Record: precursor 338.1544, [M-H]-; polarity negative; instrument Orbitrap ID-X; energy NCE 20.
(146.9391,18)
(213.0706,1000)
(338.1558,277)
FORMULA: C16H25N3O3S
FRAGMENTS: 213.0706 C9H13N2O2S-
RDBE: 6
SMILES: CC(C)NS(=O)(=O)c1ccc(NC(=O)NC2CCCCC2)cc1
